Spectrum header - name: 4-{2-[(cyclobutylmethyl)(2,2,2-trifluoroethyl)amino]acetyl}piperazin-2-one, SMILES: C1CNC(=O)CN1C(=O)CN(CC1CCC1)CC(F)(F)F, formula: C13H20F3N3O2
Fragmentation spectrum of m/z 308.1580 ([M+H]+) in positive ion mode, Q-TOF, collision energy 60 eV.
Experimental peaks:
strong (>30%): 112.037 92.031
medium (5-30%): 101.071 72.044
Collision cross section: 169.3
